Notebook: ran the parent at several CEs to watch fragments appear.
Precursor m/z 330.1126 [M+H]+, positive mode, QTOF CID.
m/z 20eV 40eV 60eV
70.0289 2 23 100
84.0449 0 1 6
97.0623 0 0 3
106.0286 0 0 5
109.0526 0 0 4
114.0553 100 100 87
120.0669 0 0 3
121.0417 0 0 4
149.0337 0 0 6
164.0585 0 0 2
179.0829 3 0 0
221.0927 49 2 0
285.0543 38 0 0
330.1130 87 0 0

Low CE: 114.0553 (C5H8NO2+) most intense. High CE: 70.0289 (C3H4NO+) most intense.
{"formula": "C13H19N3O5S", "smiles": "CN(C)S(=O)(=O)Nc1cccc(OC(=O)N2CCOCC2)c1", "name": "3-[(dimethylsulfamoyl)amino]phenyl morpholine-4-carboxylate"}
